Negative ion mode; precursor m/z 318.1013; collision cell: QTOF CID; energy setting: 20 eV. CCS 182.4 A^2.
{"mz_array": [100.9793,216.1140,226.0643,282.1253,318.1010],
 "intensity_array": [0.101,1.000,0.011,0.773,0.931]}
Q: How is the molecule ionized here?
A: [M-H]-
Q: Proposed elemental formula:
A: C16H18ClN3O2
Q: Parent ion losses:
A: ClH (hydrogen chloride) to 282.1253
Q: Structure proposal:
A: O=C(NCc1ccnc(N2CCCCC2)c1)c1ccc(Cl)o1
Q: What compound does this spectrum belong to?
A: 5-chloro-N-{[2-(piperidin-1-yl)pyridin-4-yl]methyl}furan-2-carboxamide
